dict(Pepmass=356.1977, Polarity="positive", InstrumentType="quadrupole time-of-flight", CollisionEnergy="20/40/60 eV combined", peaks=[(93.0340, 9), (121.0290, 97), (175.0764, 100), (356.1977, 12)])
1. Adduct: [M+H]+
2. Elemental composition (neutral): C20H25N3O3
3. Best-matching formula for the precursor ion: C20H26N3O3+
4. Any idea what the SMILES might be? Cc1nnc(C2CCCN(C(=O)c3ccc(OC4CCC4)cc3)C2C)o1
